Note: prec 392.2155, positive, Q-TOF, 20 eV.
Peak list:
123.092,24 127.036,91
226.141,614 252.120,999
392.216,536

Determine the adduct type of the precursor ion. [M+H]+. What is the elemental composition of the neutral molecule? C21H27F2N3O2. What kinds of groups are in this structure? urea, benzene ring, piperidine, aryl fluoride. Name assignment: 4-[2-(2,4-difluorophenyl)ethyl]-N-[2-(3,5-dimethyl-1,2-oxazol-4-yl)ethyl]piperidine-1-carboxamide. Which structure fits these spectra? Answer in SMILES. Cc1noc(C)c1CCNC(=O)N1CCC(CCc2ccc(F)cc2F)CC1.
